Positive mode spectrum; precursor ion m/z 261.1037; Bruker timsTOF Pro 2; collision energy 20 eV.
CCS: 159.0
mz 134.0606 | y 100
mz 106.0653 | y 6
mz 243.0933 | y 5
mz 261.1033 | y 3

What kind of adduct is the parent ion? [M+H]+
Neutral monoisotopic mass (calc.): 260.0961
What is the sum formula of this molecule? C14H13FN2O2
Major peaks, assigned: 243.0933 C14H12FN2O+; 134.0606 C8H8NO+; 106.0653 C7H8N+
Best-matching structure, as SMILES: c1(CCC(=O)Nc2cc(F)ccc2O)ccccn1
Which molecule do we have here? N-(5-fluoro-2-hydroxyphenyl)-3-(pyridin-2-yl)propanamide
